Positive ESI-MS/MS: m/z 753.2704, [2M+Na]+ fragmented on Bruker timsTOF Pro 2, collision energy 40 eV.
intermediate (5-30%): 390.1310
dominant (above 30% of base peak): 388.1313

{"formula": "C17H23N3O4S", "rdbe": "8"}
